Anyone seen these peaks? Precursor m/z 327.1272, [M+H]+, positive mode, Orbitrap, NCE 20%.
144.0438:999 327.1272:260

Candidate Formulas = C17H18N4OS (-0.6 ppm), C15H20FN2O3P (+1.1 ppm), C11H21Cl2FN6 (+3.2 ppm), C18H19N2O2P (+4.6 ppm), C12H13F3N8 (-4.9 ppm); 26 CHNOPSFCl formulas within 5 ppm
Formula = C17H18N4OS
Precursor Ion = C17H19N4OS+
Groups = amide, benzene ring, indole, piperidine, thiazole
Smiles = O=C(NC1CCN(c2nccs2)CC1)c1ccc2cc[nH]c2c1
